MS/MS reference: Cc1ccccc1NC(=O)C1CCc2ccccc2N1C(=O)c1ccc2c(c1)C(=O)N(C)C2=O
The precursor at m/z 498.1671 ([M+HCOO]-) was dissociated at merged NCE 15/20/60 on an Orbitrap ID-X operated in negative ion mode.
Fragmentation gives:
(130.0655, 46) (178.0504, 92) (291.1136, 76) (452.1614, 100)
